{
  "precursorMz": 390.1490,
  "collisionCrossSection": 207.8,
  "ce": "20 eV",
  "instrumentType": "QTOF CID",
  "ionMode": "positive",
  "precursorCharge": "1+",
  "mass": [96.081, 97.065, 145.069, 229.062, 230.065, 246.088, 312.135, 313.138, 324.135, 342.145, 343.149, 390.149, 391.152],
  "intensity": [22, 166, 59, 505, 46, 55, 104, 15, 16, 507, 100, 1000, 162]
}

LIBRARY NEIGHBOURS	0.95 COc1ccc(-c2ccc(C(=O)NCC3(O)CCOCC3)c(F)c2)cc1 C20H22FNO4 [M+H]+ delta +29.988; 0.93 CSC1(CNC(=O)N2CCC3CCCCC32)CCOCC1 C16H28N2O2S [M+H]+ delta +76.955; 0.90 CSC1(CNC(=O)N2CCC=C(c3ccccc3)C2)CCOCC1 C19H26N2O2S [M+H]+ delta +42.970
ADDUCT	[M+H]+
NEUTRAL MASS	389.1409
FORMULA	C19H23N3O4S
FRAGMENTS	342.145 C18H20N3O4+, 312.135 C17H18N3O3+, 246.088 C12H12N3O3+, 229.062 C12H9N2O3+, 145.069 C7H13OS+, 97.065 C6H9O+
GROUPS	carboxylic acid, amide, thioether, benzene ring, pyrazole
SMILES	CSC1(CNC(=O)c2ccc(-n3ncc(C(=O)O)c3C)cc2)CCOCC1
NAME	5-methyl-1-[4-({[4-(methylsulfanyl)oxan-4-yl]methyl}carbamoyl)phenyl]-1H-pyrazole-4-carboxylic acid
